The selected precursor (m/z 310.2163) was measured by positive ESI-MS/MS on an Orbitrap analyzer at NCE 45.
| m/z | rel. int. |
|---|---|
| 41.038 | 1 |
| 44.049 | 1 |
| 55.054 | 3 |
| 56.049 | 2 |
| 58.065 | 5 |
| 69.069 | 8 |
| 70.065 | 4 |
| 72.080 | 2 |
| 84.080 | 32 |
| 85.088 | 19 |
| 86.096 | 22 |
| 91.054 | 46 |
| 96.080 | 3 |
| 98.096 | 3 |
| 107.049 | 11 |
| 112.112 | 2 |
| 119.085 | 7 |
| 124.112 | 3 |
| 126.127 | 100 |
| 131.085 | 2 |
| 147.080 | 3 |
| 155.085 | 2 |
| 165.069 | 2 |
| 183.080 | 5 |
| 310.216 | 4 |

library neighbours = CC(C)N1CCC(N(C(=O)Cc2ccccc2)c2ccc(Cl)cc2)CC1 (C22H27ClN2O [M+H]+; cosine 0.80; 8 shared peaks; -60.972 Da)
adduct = [M+H]+
candidate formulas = C11H25F2N7O (+0.5 ppm), C21H27NO (-0.8 ppm), C18H28FNO2 (-4.5 ppm); 7 CHNOPSFCl formulas within 5 ppm
formula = C21H27NO
class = Benzenoids > Benzene and substituted derivatives > Diphenylmethanes
groups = tertiary amine, benzene ring, piperidine
smiles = CC(COc1ccccc1Cc1ccccc1)N1CCCCC1
name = Benproperine
